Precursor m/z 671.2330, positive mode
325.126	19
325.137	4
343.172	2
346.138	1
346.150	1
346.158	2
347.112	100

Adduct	[2M+Na]+
Neutral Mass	324.1222
Formula	C17H16N4O3
Fragments	347.112 C17H16N4NaO3+
Instrument	Bruker timsTOF Pro 2
Collision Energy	20 eV
Ccs	252.3
